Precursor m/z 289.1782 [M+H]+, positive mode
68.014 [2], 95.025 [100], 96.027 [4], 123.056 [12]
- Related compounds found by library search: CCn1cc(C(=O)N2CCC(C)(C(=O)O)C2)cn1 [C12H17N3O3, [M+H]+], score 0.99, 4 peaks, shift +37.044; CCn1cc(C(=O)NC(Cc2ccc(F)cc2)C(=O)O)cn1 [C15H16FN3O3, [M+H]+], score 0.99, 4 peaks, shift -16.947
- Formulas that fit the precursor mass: C11H21FN6O2 (-0.3 ppm), C14H20N6O (+3.7 ppm), C8H22F2N6O3 (-4.2 ppm); 15 CHNOPSFCl formulas within 10 ppm
- MolecularFormula: C14H20N6O
- Key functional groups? amide, piperidine, pyrazole
- Top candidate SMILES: CCn1cc(C(=O)N2CCC(Cn3ccnn3)CC2)cn1
- Instrument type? Bruker timsTOF Pro 2
- Which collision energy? 60 eV
- Collision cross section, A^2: 167.0
